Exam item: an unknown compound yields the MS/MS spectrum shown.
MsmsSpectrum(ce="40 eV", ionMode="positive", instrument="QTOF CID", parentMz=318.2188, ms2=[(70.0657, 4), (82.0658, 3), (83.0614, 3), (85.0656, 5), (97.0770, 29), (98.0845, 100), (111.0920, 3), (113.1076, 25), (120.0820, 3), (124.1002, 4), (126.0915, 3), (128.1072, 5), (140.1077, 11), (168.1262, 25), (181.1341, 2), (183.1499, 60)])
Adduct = [M+H]+
Neutral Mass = 317.2103
Precursor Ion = C18H28N3O2+
Fragments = 183.1499 C10H19N2O+, 168.1262 C9H16N2O+, 113.1076 C6H13N2+, 98.0845 C5H10N2+, 97.0770 C5H9N2+
Formula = C18H27N3O2
Rdbe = 7
Groups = amide, tertiary amine, benzene ring, piperazine
Smiles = Cc1ccc(NC(=O)CN2CCN(CC3CCCO3)CC2)cc1
